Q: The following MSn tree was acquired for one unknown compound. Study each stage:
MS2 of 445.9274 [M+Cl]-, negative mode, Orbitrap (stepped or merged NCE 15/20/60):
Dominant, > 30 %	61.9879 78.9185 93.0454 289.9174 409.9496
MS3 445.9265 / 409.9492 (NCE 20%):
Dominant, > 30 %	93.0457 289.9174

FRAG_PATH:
C15H15Br2ClN3O-, minus ClH gives C15H14Br2N3O-
Formula: C15H15Br2N3O. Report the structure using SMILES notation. CC(C)c1cc(Br)c(NC(=O)Nc2cccnc2)c(Br)c1.
